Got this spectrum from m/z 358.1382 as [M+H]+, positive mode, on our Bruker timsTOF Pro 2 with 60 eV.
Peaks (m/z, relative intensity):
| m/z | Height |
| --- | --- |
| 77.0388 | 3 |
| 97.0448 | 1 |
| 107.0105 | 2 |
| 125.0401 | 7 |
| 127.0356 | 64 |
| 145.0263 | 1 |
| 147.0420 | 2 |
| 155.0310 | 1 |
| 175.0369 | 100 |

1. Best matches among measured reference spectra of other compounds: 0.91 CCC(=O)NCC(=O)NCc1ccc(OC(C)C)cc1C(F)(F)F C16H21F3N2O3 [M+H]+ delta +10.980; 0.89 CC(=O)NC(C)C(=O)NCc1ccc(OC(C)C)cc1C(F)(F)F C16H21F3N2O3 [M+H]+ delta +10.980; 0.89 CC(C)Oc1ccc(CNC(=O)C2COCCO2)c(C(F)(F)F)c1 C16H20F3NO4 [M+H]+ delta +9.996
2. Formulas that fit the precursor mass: C11H24N3O8P (+2.3 ppm), C16H18F3N3O3 (+2.5 ppm), C19H15N7O (-8.1 ppm); 76 CHNOPSFCl formulas within 10 ppm
3. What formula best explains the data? C16H18F3N3O3
4. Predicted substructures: phenol, tertiary amine, benzene ring, morpholine, trifluoromethyl
5. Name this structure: 3-{[2-(5-ethyl-1,3,4-oxadiazol-2-yl)morpholin-4-yl]methyl}-5-(trifluoromethyl)phenol
6. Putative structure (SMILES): CCc1nnc(C2CN(Cc3cc(O)cc(C(F)(F)F)c3)CCO2)o1
